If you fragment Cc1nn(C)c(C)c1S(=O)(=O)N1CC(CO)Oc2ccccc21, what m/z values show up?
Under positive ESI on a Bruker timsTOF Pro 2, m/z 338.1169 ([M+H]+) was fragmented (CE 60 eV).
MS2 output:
(91.0553,0.07)
(94.0661,0.23)
(95.0613,0.13)
(106.0658,0.07)
(109.0529,0.08)
(109.0766,0.41)
(110.0845,1.00)
(111.0921,0.41)
(120.0451,0.28)
(134.0604,0.11)
(146.0605,0.15)
(158.0516,0.09)
